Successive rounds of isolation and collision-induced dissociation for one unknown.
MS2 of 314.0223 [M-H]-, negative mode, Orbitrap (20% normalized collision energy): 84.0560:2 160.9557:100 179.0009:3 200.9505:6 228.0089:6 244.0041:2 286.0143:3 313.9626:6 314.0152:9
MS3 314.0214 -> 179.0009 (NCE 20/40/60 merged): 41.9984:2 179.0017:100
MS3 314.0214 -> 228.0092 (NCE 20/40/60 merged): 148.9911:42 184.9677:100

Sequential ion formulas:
C11H10Cl2N5O2- -(CH7ClO2)-> C10H3ClN5-
formula: C11H11Cl2N5O2
name: 2-(2,4-dichlorophenoxy)-N-(2-ethyl-2H-tetrazol-5-yl)acetamide
smiles: CCn1nnc(NC(=O)COc2ccc(Cl)cc2Cl)n1
